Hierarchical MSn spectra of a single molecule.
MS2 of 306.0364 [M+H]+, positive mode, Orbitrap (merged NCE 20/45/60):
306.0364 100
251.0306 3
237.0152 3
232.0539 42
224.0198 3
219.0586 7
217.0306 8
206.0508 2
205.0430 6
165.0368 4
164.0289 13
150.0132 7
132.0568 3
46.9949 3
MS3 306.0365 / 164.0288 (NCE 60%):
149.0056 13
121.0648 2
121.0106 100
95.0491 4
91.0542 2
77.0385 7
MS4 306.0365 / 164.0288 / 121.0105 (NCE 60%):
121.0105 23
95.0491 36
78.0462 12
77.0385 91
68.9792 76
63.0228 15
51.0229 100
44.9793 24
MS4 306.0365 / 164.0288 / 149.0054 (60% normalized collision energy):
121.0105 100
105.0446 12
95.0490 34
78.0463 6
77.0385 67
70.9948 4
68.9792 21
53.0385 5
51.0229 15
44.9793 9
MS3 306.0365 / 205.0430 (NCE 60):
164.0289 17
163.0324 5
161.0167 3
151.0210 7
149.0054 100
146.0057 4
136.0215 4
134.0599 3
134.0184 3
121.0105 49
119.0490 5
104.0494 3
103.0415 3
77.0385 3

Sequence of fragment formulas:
C13H12N3O2S2+, minus C3H3NOS gives C10H9N2OS+
Question: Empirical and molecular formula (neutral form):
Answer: C13H11N3O2S2
Question: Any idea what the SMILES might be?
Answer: c1(OC)ccc(-c2csc(N3C(=O)CNC3=S)n2)cc1
